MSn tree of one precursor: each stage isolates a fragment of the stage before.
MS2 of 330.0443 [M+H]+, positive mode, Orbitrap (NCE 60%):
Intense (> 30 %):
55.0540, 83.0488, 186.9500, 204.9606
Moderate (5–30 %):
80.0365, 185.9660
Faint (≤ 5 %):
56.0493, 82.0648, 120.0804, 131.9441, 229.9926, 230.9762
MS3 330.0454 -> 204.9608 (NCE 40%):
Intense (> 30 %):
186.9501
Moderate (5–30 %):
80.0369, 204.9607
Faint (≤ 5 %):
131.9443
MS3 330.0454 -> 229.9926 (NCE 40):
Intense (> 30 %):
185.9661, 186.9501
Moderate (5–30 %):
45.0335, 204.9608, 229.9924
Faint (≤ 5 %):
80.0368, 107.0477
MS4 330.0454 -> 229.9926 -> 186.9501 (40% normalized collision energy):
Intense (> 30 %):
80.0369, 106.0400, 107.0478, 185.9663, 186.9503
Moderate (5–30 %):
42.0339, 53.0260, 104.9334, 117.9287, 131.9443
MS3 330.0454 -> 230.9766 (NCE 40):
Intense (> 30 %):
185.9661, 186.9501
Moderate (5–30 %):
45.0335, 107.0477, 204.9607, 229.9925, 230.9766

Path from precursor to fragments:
C12H17BrN3O3+ -(C5H8O2)-> C7H9BrN3O+ -(C2H5N)-> C5H4BrN2O+
C12H17BrN3O3+ -(C5H9NO)-> C7H8BrN2O2+
- Formula: C12H16BrN3O3
- Enter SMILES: Cn1cc(Br)c(C(=O)N2CCOC3(CCOC3)C2)n1
